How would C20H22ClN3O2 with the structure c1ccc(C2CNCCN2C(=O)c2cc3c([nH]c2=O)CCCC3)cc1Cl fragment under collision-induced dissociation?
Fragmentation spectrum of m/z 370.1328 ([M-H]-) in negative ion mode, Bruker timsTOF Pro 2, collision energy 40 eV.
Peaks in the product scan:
strong (>30%): 148.076 191.082 296.071 297.079 315.092
medium (5-30%): 173.071 352.120 370.134
